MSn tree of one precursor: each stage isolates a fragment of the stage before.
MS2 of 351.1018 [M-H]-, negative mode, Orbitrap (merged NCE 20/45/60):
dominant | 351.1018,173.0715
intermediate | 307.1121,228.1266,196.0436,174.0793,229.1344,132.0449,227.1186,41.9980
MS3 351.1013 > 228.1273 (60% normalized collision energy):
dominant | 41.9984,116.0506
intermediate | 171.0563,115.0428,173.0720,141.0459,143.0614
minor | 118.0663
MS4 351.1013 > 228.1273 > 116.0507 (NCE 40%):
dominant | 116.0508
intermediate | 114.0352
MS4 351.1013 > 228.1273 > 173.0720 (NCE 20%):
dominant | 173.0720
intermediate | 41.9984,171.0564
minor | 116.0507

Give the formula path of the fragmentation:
C16H19N2O5S- -(C2H3O4S)-> C14H16N2O- -(C6H10NO)-> C8H6N-
C16H19N2O5S- -(C2H3O4S)-> C14H16N2O- -(C4H7)-> C10H9N2O-
{"formula": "C16H20N2O5S", "smiles": "CS(=O)(=O)N1CCc2cc(C(=O)N3CCCC(C(=O)O)C3)ccc21"}
